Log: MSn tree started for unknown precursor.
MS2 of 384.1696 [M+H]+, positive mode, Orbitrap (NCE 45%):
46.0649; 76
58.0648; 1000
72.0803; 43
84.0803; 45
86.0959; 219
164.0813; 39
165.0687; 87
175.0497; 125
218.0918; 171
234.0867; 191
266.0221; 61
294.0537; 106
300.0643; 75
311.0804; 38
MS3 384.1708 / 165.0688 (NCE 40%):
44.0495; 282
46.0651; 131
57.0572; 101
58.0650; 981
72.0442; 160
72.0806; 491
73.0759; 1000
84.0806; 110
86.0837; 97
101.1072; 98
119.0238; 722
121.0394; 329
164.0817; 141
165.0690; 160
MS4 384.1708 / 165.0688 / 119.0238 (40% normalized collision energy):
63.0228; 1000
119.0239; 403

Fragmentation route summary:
C16H26N5O4S+, minus C11H13N3O2 gives C5H13N2O2S+
- State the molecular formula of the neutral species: C16H25N5O4S
- Predicted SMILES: n1cc(C(=O)N(C)C)c(-c2cc(S(=O)(=O)NCCCN(C)C)c(C)o2)[nH]1
- Proposed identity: 5-(4-{[3-(DIMETHYLAMINO)PROPYL]SULFAMOYL}-5-METHYLFURAN-2-YL)-N,N-DIMETHYL-1H-PYRAZOLE-4-CARBOXAMIDE
